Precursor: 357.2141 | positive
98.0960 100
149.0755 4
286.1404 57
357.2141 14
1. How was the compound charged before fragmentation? [M+H]+
2. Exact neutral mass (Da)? 356.2064
3. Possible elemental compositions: C22H26F2N2 (+1.2 ppm), C15H33ClN2O5 (-2.7 ppm), C14H30F2N4O2S (+3.0 ppm); 17 CHNOPSFCl formulas within 5 ppm
4. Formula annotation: C22H26F2N2
5. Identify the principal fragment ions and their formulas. 286.1404 C18H18F2N+; 149.0755 C10H10F+; 98.0960 C6H12N+
6. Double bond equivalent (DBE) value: 10
7. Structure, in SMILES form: Fc1ccc(C2CCCN(CCN3CCCC3)c3cc(F)ccc32)cc1
8. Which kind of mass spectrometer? Orbitrap ID-X
9. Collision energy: NCE 30
